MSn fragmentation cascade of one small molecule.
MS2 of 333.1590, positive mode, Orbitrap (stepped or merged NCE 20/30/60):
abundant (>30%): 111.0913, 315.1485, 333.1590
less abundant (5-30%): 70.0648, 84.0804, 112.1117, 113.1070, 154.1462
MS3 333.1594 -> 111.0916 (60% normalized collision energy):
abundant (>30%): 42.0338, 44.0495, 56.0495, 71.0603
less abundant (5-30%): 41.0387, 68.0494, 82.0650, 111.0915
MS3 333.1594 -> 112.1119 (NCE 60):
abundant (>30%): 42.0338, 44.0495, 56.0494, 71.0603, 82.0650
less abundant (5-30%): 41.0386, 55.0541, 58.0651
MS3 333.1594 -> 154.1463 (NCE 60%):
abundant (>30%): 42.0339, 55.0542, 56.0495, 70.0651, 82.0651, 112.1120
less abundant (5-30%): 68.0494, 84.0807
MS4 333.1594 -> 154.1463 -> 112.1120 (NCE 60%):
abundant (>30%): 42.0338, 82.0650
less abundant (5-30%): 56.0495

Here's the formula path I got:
C13H25N4O4S+ -(C7H14N2O4S)-> C6H11N2+
C13H25N4O4S+ -(C6H11N3O4S)-> C7H14N+
C13H25N4O4S+ -(C4H7N2O4S)-> C9H18N2+ -(C2H4N)-> C7H14N+
1. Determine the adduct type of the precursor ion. [M+H]+
2. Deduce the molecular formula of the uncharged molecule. C13H24N4O4S
3. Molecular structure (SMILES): Cc1onc(N)c1S(=O)(=O)N1CCN(CC(C)(C)O)C(C)C1
